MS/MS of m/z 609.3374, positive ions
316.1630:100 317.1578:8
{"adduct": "[2M+Na]+", "formula": "C15H23N3O3", "instrument": "Bruker timsTOF Pro 2", "collision_energy": "40 eV", "ccs": "245.7"}
